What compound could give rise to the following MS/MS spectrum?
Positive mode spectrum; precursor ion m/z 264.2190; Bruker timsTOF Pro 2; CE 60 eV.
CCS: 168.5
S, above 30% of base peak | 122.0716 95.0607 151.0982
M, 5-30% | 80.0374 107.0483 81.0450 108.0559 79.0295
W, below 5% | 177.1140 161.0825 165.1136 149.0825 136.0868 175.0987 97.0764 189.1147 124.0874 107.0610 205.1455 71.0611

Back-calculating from [M+H]+, 264.2190 - 1.0073 yields a neutral mass of 263.2117 Da.
4 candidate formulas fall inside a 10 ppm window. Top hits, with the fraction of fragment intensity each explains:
C11H26FN5O -1.6 ppm, 1%
C14H25N5 +2.8 ppm, 96%
C13H30ClN3 -4.2 ppm, 0%
C13H29NO4 +7.8 ppm, 0%
Best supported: C14H25N5, mass error +2.8 ppm, RDBE 5.
Interpretation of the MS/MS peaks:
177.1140 C9H13N4+, loss of C5H13N
151.0982 C7H11N4+, loss of C7H15N
122.0716 C6H8N3+, loss of C8H18N2
108.0559 C5H6N3+, loss of C9H20N2
107.0483 C5H5N3+, loss of C9H21N2
95.0607 C5H7N2+, loss of C9H19N3
81.0450 C4H5N2+, loss of C10H21N3
80.0374 C4H4N2+, loss of C10H22N3
79.0295 C4H3N2+, loss of C10H23N3
Result: N,N-dimethyl-4-{4-[(propan-2-yl)amino]piperidin-1-yl}pyrimidin-2-amine | C14H25N5 | N(C(C)C)C1CCN(c2ccnc(N(C)C)n2)CC1
